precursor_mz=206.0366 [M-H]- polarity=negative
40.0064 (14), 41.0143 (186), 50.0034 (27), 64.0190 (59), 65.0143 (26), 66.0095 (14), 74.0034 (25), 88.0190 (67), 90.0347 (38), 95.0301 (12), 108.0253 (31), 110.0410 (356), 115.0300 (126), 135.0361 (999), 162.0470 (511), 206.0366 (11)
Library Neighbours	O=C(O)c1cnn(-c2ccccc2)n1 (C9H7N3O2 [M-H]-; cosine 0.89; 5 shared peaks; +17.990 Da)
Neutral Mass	207.0444
Candidate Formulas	C9H6FN3O2 (-2.6 ppm), C12H5N3O (+3.0 ppm)
Formula	C9H6FN3O2
Fragments	162.0470 C8H5FN3-
Smiles	O=C(O)c1cnn(-c2ccc(F)cc2)n1
Name	2-(4-fluorophenyl)-2H-1,2,3-triazole-4-carboxylic acid
Instrument	Orbitrap ID-X, MSn scans merged into one pseudo-MS2
Collision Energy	stepped or merged NCE 15/20/40/60
